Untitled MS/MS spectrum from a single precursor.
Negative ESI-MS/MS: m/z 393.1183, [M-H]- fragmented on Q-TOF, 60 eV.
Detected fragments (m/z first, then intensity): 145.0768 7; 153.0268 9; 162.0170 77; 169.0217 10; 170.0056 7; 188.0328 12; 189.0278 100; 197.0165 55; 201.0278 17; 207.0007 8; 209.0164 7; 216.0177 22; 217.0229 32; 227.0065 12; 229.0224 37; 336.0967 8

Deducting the [M-H]- adduct from the precursor gives 393.1183 + 1.0073 = 394.1256 Da.
Taking C18H17F3N4O3 from the 161 candidates at 10 ppm (+0.8 ppm error, RDBE 11).
Diagnostic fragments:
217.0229 C8H4F3N2O2-, loss of C10H12N2O
201.0278 C8H4F3N2O-, loss of C10H12N2O2
197.0165 C8H3F2N2O2-, loss of C10H13FN2O
189.0278 C7H4F3N2O-, loss of C11H12N2O2
188.0328 C8H5F3NO-, loss of C10H11N3O2
Verdict: Cc1ncc(C(=O)Nc2cc(C(F)(F)F)cc3c2OCC(=O)N3)c(C(C)C)n1 (formula C18H17F3N4O3).
